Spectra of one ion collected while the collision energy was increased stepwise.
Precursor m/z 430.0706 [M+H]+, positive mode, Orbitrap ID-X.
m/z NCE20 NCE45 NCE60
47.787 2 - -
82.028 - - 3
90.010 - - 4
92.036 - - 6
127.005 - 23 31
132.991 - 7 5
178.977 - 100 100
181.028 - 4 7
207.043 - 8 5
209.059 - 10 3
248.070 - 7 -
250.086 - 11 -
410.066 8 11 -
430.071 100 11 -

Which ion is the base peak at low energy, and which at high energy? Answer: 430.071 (C17H16ClF3N5OS+) and 178.977 (C6H2F3OS+), respectively.
1. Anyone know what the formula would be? C17H15ClF3N5OS
2. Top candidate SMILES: O=C(c1ccc(C(F)(F)F)s1)N1CCCN(c2nnc3ccc(Cl)cn23)CC1
3. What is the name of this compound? 1-{6-CHLORO-[1,2,4]TRIAZOLO[4,3-A]PYRIDIN-3-YL}-4-[5-(TRIFLUOROMETHYL)THIOPHENE-2-CARBONYL]-1,4-DIAZEPANE
